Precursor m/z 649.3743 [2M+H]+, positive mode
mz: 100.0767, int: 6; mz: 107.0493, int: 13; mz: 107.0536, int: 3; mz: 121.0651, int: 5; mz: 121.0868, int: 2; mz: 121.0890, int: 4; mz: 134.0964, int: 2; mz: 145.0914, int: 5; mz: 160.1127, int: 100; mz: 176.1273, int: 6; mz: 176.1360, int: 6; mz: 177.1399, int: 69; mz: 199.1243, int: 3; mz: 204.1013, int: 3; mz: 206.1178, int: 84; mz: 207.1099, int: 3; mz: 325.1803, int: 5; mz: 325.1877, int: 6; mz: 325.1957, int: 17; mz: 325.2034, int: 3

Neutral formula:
C20H24N2O2
Assign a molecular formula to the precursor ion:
C40H49N4O4+
Label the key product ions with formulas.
206.1178 C12H16NO2+, 177.1399 C11H17N2+, 160.1127 C11H14N+
Structure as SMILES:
c1cc(O)ccc1CCC(=O)N1Cc2ccccc2N(C)CC1C
Instrument:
Bruker timsTOF Pro 2
Which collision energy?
60 eV
Collision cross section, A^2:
250.4
